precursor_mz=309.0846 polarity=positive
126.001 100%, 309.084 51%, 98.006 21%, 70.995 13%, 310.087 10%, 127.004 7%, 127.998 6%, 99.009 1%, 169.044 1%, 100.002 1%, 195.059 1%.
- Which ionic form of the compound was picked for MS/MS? [M+H]+
- State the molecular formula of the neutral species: C13H16N4OS2
- Report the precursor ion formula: C13H17N4OS2+
- Compute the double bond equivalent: 8
- SMILES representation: Cc1csc(N2CCN(C(=O)c3scnc3C)CC2)n1
- Instrument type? Bruker timsTOF Pro 2
- Collision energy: stepped 20/40/60 eV
- CCS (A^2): 169.9
